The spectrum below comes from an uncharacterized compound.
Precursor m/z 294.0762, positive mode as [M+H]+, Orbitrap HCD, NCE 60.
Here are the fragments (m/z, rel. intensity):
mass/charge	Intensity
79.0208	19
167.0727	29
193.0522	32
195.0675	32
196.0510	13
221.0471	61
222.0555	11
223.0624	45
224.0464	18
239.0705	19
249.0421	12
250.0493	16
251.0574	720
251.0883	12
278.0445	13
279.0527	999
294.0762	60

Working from [M+H]+: M = 294.0762 - 1.0073 = 293.0689 Da.
Formula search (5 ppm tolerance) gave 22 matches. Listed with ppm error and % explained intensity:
C8H13FN5O4P 0.0 ppm, 97%
C17H11NO4 +0.4 ppm, 98%
C9H15N3O6S +2.6 ppm, 99%
C12H12ClN5O2 +3.3 ppm, 97%
C11H12N5O3P +3.9 ppm, 98%
Result: C17H11NO4 (+0.4 ppm, RDBE 13). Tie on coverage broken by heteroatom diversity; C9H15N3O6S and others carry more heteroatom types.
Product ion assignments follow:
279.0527 C16H9NO4+, loss of a methyl radical (CH3)
251.0574 C15H9NO3+, loss of C2H3O
223.0624 C14H9NO2+, loss of C3H3O2
221.0471 C14H7NO2+, loss of C3H5O2
Give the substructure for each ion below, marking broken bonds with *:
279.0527 *Oc1cccc2c1cc1c3c(cc4c(c32)OCO4)C(=O)N1
Identification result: Aristololactam (C17H11NO4) with SMILES COc1cccc2c1cc1c3c(cc4c(c32)OCO4)C(=O)N1.
NP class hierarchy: Alkaloids > Tyrosine alkaloids
